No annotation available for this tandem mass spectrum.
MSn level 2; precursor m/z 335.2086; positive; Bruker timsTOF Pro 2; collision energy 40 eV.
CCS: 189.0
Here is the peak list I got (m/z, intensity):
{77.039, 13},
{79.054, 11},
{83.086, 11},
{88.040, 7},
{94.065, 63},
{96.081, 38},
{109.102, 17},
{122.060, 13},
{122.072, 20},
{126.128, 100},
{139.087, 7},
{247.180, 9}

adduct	[M+H]+
neutral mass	334.2005
precursor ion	C17H27N4O3+
fragments	126.128 C8H16N+; 122.072 C6H8N3+; 122.060 C7H8NO+; 109.102 C8H13+; 96.081 C6H10N+; 94.065 C6H8N+; 79.054 C6H7+; 77.039 C6H5+
formula	C17H26N4O3
rdbe	7
groups	ester, amide, methoxy
smiles	C(=O)(OC)C(CC1CCCCC1)NC(=O)C1CCc2[nH]nnc2C1
